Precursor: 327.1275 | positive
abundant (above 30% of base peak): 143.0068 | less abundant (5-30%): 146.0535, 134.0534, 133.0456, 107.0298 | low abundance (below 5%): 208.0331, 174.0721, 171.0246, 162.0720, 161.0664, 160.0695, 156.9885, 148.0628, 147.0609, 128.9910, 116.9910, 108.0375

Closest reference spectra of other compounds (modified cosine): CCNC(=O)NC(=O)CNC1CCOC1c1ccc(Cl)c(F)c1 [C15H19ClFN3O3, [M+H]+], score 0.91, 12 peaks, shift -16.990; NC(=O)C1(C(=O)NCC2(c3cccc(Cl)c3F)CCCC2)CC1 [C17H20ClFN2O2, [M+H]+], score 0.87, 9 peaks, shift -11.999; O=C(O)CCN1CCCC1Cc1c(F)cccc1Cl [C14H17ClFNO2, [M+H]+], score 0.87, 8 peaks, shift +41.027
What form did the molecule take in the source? [M+H]+
Formula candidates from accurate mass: C18H24Cl2O (-0.6 ppm), C16H20ClFN2O2 (+1.5 ppm), C14H19FN4O2S (-3.2 ppm), C12H22O10 (-3.3 ppm), C12H24FN2O3PS (-8.3 ppm); 51 CHNOPSFCl formulas within 10 ppm
Which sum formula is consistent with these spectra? C16H20ClFN2O2
Interpreted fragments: 146.0535 C10H7F+, 143.0068 C7H5ClF+, 134.0534 C9H7F+, 133.0456 C9H6F+, 107.0298 C7H4F+
Top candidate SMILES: C=CCNC(=O)C(C)NC1CCOC1c1ccc(Cl)c(F)c1
Compound: 2-{[2-(4-chloro-3-fluorophenyl)oxolan-3-yl]amino}-N-(prop-2-en-1-yl)propanamide
Which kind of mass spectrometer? Bruker timsTOF Pro 2
Energy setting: 60 eV
